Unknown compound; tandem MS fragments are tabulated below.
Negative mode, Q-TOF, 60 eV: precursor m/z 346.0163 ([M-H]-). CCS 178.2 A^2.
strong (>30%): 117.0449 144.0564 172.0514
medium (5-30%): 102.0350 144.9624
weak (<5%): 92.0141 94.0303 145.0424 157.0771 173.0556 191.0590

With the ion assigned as [M-H]-, the free molecule has mass 346.0163 + 1.0073 = 347.0236.
121 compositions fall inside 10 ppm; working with C16H11Cl2N3O2 (+2.1 ppm; RDBE 12).
The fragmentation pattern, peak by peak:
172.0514 C9H6N3O-, loss of C7H4Cl2O
144.9624 C6H3Cl2-, loss of C10H7N3O2
144.0564 C8H6N3-, loss of C8H4Cl2O2
Final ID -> Nc1nc(COC(=O)c2c(Cl)cccc2Cl)nc2ccccc12 | C16H11Cl2N3O2
